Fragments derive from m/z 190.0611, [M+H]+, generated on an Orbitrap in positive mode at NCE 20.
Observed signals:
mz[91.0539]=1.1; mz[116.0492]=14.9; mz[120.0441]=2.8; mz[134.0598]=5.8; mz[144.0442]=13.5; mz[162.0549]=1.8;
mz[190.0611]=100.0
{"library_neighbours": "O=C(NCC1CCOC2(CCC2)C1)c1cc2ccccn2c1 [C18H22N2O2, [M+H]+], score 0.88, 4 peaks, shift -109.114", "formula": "C9H7N3O2", "precursor_ion": "C9H8N3O2+", "groups": "carboxylic acid, benzene ring", "smiles": "O=C(O)c1ccccc1-n1ccnn1", "name": "2-(1H-1,2,3-TRIAZOL-1-YL)BENZOIC ACID"}
